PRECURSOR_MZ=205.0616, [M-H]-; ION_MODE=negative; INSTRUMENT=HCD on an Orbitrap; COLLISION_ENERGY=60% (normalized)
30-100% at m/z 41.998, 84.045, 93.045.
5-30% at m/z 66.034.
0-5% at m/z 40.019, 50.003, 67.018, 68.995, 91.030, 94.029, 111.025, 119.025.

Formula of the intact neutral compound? C10H10N2O3. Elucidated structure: O=C(O)c1ccnc(NC(=O)C2CC2)c1.
